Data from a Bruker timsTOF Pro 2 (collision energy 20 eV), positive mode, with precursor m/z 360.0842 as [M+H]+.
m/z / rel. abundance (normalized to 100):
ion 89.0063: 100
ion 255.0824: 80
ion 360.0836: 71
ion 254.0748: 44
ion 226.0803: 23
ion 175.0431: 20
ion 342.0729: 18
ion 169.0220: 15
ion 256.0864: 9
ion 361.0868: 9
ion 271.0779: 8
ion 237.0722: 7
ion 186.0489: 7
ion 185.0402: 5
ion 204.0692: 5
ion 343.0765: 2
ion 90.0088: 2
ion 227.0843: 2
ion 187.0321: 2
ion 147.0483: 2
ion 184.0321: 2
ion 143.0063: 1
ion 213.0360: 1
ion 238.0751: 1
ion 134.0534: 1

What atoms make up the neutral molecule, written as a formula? C16H19ClFNO3S. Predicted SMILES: CC(C)(C(=O)NC1CC1c1c(F)cccc1Cl)S(=O)(=O)C1CC1. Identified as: N-[2-(2-chloro-6-fluorophenyl)cyclopropyl]-2-(cyclopropanesulfonyl)-2-methylpropanamide.
